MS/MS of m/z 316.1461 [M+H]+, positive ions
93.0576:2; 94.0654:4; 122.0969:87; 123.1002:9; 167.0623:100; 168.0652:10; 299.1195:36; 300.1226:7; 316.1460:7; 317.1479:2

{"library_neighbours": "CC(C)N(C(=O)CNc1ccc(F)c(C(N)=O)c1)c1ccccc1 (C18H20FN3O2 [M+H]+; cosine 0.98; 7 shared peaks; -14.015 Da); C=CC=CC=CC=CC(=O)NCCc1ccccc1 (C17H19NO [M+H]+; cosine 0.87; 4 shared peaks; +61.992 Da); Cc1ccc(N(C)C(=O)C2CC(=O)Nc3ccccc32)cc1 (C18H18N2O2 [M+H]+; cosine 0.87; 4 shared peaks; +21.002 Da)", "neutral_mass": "315.1383", "formula": "C17H18FN3O2", "name": "5-({[ethyl(phenyl)carbamoyl]methyl}amino)-2-fluorobenzamide", "smiles": "CCN(C(=O)CNc1ccc(F)c(C(N)=O)c1)c1ccccc1", "instrument": "Bruker timsTOF Pro 2", "collision_energy": "20 eV", "ccs": "169.1"}
